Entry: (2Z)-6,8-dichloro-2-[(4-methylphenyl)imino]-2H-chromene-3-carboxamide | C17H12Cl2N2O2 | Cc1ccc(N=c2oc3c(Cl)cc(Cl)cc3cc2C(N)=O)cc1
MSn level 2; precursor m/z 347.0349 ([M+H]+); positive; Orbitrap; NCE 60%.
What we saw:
+++ (30-100%)	91.054
++ (5-30%)	330.008	274.018	267.044	119.060	109.064	65.038
+ (0-5%)	314.984	302.013	295.040	238.042	204.080
